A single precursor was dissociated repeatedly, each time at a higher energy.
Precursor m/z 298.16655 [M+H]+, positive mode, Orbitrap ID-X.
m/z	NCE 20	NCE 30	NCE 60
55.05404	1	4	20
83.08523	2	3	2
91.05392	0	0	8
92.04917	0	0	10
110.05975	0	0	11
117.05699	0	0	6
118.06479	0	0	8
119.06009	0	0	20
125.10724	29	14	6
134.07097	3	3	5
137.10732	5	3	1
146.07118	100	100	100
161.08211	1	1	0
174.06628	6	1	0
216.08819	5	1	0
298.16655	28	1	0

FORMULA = C16H19N5O
SMILES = Cc1cnc2c(cnn2Cc2nc(C3CCCCC3)no2)c1
